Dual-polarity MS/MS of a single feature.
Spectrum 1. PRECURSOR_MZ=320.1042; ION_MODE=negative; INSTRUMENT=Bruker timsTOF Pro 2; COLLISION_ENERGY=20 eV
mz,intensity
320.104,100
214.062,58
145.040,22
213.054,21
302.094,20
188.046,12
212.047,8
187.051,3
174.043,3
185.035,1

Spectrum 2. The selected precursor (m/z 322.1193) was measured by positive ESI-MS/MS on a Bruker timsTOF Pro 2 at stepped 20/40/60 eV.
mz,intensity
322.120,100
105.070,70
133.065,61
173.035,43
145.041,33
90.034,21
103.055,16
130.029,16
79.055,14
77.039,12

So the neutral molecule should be 321.1115 from 320.1042 as [M-H]-, 321.1120 from 322.1193 as [M+H]+.
Write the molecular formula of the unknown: C18H15N3O3
Main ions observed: from the [M+H]+ precursor, 173.035 C9H5N2O2+, 145.041 C8H5N2O+, 133.065 C9H9O+, 105.070 C8H9+, 103.055 C8H7+
What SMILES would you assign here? O=C(NC1COc2ccccc2C1)c1n[nH]c(=O)c2ccccc12
